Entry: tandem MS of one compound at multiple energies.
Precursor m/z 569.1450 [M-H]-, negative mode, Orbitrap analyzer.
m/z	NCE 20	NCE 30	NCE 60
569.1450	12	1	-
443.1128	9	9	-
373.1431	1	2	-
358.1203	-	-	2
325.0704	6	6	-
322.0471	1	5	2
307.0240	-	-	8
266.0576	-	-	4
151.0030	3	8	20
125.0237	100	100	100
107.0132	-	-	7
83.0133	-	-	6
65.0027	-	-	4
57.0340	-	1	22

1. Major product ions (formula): 151.0030 C7H3O4-, 125.0237 C6H5O3-, 57.0340 C3H5O-
2. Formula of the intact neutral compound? C32H26O10
3. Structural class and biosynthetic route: Shikimates and Phenylpropanoids / Flavonoids / Flavanones
4. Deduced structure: O=C1c2c(O)cc(O)cc2OC(c2ccc(OC)cc2)C1C1C(=O)c2c(O)cc(O)cc2OC1c1ccc(OC)cc1
5. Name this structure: (-)-CHAMAEJASMENIN B
